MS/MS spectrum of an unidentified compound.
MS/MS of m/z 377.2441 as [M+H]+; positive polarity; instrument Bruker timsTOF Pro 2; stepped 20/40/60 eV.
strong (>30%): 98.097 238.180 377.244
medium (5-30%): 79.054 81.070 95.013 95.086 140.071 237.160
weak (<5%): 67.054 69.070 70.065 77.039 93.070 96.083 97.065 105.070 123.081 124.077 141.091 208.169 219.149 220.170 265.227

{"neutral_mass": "376.2362", "formula": "C21H32N2O4", "rdbe": "7", "smiles": "O1CCC(CCC(=O)N2CCCC(N(CC)C(=O)c3ccoc3)CC2)CC1"}
